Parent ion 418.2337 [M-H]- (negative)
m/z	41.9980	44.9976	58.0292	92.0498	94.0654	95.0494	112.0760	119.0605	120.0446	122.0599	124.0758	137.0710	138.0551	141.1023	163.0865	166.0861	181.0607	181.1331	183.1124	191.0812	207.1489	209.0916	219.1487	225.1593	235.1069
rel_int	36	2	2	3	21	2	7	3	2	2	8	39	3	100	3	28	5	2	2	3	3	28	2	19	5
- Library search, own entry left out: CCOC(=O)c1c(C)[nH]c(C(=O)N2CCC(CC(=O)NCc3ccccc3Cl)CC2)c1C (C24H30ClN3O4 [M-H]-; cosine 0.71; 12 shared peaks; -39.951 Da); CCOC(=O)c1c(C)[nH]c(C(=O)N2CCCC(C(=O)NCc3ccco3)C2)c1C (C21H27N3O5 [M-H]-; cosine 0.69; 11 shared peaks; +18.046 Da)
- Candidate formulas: C17H34ClN7O3 (-0.5 ppm), C12H31F2N9O5 (-1.5 ppm), C22H33N3O5 (-2.5 ppm); 34 CHNOPSFCl formulas within 5 ppm
- Which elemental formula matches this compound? C22H33N3O5
- Compound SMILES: Cc1c(C(=O)N2CCC(CC(=O)NCC3CCCO3)CC2)[nH]c(C)c1C(=O)OCC
- Instrument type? Orbitrap ID-X
- Energy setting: NCE 60
